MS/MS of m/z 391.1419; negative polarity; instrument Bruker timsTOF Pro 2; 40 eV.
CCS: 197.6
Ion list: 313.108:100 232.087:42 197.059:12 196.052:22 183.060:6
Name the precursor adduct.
[M+HCOO]-
Which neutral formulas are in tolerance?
C9H21ClF2N8O2 (-2.0 ppm), C20H18N4O2 (+2.1 ppm), C17H24F2O3S (+6.6 ppm); 73 CHNOPSFCl formulas within 10 ppm
What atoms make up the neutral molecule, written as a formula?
C20H18N4O2
Assigned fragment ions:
313.108 C19H13N4O-; 196.052 C11H6N3O-
Which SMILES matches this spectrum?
COc1ccccc1-c1nn(C)cc1C(=O)NCc1cccc(C#N)c1
